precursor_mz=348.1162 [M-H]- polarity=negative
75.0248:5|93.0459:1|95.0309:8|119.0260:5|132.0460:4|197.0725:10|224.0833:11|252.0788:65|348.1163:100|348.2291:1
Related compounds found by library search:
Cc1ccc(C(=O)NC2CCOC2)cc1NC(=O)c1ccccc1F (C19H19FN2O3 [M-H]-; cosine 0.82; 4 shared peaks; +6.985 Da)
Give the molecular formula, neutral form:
C20H16FN3O2
Can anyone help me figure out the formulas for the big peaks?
252.0788 C14H10N3O2-, 224.0833 C13H10N3O-, 197.0725 C12H9N2O-, 132.0460 C8H6NO-, 95.0309 C6H4F-
Rings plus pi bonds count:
14
2D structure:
O=C(Nc1ccncc1)c1cccc(CNC(=O)c2ccccc2F)c1
What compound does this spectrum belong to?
2-fluoro-N-({3-[(pyridin-4-yl)carbamoyl]phenyl}methyl)benzamide
Which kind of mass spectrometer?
Bruker timsTOF Pro 2
Which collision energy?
20/40/60 eV combined
CCS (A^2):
192.9
